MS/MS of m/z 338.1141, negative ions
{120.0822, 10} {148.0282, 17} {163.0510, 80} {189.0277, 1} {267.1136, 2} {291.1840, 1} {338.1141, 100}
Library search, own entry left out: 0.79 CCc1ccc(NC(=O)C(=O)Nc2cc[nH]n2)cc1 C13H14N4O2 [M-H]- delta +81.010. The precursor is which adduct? [M-H]-. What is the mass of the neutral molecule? 339.1219. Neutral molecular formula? C18H17N3O4. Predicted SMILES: n1(C)c(=O)oc2cc(NC(=O)C(=O)Nc3ccccc3CC)ccc21. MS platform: Bruker timsTOF Pro 2. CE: 20 eV. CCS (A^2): 196.5.
